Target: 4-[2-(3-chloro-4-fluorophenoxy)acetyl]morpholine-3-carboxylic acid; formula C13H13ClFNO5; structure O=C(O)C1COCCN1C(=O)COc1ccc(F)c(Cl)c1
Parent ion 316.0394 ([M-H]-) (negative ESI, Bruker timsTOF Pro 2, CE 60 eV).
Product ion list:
Strong: 144.986 [C6H3ClFO-] | Medium: 109.009 89.003 [C6HO-]
